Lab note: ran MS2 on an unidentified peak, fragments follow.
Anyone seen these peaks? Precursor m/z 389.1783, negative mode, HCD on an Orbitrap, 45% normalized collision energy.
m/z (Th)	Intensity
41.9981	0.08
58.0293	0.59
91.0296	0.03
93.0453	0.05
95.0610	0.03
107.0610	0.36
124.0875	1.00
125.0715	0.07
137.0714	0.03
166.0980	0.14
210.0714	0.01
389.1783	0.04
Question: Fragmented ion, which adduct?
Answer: [M-H]-
Question: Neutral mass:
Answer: 390.1856
Question: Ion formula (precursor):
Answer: C23H22FN4O-
Question: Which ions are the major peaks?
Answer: 166.0980 C8H12N3O-; 124.0875 C6H10N3-; 107.0610 C6H7N2-; 95.0610 C5H7N2-; 93.0453 C5H5N2-; 91.0296 C5H3N2-; 58.0293 C2H4NO-; 41.9981 CNO-
Question: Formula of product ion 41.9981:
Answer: CNO-
Question: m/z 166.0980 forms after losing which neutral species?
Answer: C15H10FN
Question: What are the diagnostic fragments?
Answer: 41.9981 = cyanate
Question: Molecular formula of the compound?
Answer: C23H23FN4O
Question: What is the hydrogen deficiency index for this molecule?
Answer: 14
Question: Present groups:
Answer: amide; benzene ring; indole; pyrazole; aryl fluoride
Question: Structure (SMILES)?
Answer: Cn1cc(CCNC(=O)CCc2c(-c3ccccc3)[nH]c3ccc(F)cc23)cn1
